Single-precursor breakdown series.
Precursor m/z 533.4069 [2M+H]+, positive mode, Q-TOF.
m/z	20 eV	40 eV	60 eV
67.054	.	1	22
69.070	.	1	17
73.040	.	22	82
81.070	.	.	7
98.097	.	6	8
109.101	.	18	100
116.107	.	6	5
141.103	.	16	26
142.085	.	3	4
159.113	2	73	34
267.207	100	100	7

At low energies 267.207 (C15H27N2O2+) dominates the spectrum; 109.101 (C8H13+) does so at high energies.
fragments: 267.207 C15H27N2O2+; 159.113 C7H15N2O2+; 141.103 C7H13N2O+; 109.101 C8H13+; 73.040 C2H5N2O+; 69.070 C5H9+; 67.054 C5H7+
formula: C15H26N2O2
smiles: N1(C(=O)NC2CCCC3(CC3)C2)CC(C(C)(C)O)C1
